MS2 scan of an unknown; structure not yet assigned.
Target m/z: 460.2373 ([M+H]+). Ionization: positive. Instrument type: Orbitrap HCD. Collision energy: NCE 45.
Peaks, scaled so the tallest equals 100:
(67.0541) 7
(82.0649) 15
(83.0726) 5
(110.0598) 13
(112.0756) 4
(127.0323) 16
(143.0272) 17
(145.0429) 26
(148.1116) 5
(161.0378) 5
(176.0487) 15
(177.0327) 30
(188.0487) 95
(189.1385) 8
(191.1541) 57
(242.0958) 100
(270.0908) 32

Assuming [M+H]+, subtracting the adduct gives 460.2373 - 1.0073 = 459.2300 Da for the neutral.
Within 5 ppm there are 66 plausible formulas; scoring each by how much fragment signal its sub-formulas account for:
C23H33N5O3S -0.8 ppm, 100%
C14H35FN9O3PS -1.1 ppm, 91%
C17H34N9O2PS +1.4 ppm, 93%
The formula C23H33N5O3S best accounts for the observed fragments, at -0.8 ppm and RDBE 10.
The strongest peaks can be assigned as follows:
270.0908 C11H16N3O3S+, loss of C12H18N2
242.0958 C10H16N3O2S+, loss of C13H18N2O
191.1541 C12H19N2+, loss of C11H15N3O3S
188.0487 C6H10N3O2S+, loss of C17H24N2O
145.0429 C5H9N2OS+, loss of C18H25N3O2
143.0272 C5H7N2OS+, loss of C18H27N3O2
82.0649 C5H8N+, loss of C18H26N4O3S
Substructures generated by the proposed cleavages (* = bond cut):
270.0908 *C(=O)C1CCN(S(=O)(=O)c2cn(CC)cn2)CC1
242.0958 *C1CCN(S(=O)(=O)c2cn(CC)cn2)CC1
191.1541 *N1CCN(c2cc(C)ccc2C)CC1
82.0649 *C1CCN(*)CC1
Matched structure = 1-(2,5-DIMETHYLPHENYL)-4-{1-[(1-ETHYL-1H-IMIDAZOL-4-YL)SULFONYL]PIPERIDINE-4-CARBONYL}PIPERAZINE, C23H33N5O3S, CCn1cnc(S(=O)(=O)N2CCC(C(=O)N3CCN(c4cc(C)ccc4C)CC3)CC2)c1
